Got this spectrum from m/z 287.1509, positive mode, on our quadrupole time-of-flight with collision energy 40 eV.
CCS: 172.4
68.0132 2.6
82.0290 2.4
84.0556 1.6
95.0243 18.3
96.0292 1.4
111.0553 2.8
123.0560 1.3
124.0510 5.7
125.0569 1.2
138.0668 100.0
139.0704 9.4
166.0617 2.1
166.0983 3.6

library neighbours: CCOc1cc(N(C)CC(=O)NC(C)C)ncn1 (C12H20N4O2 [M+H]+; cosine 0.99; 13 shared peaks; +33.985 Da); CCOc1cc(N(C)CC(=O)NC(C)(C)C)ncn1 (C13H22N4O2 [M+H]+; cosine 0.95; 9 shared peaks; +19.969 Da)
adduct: [M+H]+
candidate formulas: C9H24Cl2N6 (-1.1 ppm), C15H18N4O2 (+2.3 ppm), C15H26OS2 (+3.9 ppm), C12H22ClF3N2 (+4.4 ppm), C9H20F2N4O4 (-5.7 ppm); 23 CHNOPSFCl formulas within 10 ppm
formula: C15H18N4O2
precursor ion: C15H19N4O2+
groups: amide, benzene ring, pyrimidine
smiles: CCOc1cc(N(C)CC(=O)Nc2ccccc2)ncn1
name: 2-[(6-ethoxypyrimidin-4-yl)(methyl)amino]-N-phenylacetamide
